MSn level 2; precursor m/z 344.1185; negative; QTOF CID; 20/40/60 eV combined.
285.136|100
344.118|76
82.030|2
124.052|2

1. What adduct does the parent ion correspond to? [M-H]-
2. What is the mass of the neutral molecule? 345.1259
3. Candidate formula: C16H19N5O2S
4. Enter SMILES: Cc1ccc(C(=O)N2CCN(CC(=O)Nc3nncs3)CC2)cc1
5. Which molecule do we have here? 2-[4-(4-methylbenzoyl)piperazin-1-yl]-N-(1,3,4-thiadiazol-2-yl)acetamide
